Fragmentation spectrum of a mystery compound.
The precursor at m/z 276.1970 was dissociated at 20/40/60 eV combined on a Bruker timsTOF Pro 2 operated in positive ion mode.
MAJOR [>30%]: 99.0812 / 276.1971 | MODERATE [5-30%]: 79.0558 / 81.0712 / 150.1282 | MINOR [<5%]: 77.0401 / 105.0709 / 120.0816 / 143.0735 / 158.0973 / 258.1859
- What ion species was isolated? [M+H]+
- What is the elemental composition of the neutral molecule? C17H25NO2
- Give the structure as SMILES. CCc1cccc(CC)c1NC(=O)C1CC(C)CCO1
